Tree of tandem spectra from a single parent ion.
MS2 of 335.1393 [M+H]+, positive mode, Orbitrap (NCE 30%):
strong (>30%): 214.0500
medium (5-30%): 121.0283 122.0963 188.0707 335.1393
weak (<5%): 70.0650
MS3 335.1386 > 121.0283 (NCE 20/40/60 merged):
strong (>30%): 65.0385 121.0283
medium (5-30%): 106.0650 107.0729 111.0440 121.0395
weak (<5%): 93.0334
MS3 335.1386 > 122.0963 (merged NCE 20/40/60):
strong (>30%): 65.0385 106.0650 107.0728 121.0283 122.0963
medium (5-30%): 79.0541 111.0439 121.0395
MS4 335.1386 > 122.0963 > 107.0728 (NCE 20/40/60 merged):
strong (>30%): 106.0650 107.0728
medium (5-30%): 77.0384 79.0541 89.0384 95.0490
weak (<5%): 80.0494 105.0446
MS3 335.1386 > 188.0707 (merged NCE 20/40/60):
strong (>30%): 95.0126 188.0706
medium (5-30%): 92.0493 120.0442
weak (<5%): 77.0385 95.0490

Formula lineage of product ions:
C20H19N2O3+ -(C12H7NO3)-> C8H12N+ -(CH3)-> C7H9N+
C20H19N2O3+ -(C9H9NO)-> C11H10NO2+
Formula: C20H18N2O3
Smiles: Cc1cc(C)cc(NC(=O)c2ccc(NC(=O)c3ccco3)cc2)c1
